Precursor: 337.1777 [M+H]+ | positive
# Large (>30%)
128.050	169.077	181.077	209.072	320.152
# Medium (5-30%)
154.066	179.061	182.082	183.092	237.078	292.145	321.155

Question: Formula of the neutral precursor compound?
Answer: C18H20N6O
Question: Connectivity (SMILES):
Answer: Cc1c(C(=O)NCC(N)C2CC2)nnn1-c1cccc2ncccc12
Question: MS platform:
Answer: Bruker timsTOF Pro 2
Question: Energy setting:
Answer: stepped 20/40/60 eV
Question: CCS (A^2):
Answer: 191.7
